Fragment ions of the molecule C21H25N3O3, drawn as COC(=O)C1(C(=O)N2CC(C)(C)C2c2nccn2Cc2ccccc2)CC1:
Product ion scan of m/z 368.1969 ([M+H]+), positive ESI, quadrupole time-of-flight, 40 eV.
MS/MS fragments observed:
**big peaks [over 30%]** 91.0548 [C7H7+] 213.1394 [C14H17N2+]
**mid-size peaks [5 to 30%]** 95.0134 [C5H3O2+] 122.0847 [C7H10N2+] 127.0397 [C6H7O3+]
**small peaks [up to 5%]** 135.0922 [C8H11N2+] 225.1393 [C15H17N2+]
